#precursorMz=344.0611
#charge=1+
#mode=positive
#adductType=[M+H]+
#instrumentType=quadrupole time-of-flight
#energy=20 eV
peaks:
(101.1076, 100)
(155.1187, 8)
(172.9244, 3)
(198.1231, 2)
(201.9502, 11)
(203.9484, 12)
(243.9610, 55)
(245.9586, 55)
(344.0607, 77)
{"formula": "C13H18BrN3O3", "smiles": "CN1CCN(C(=O)CCNC(=O)c2ccc(Br)o2)CC1"}
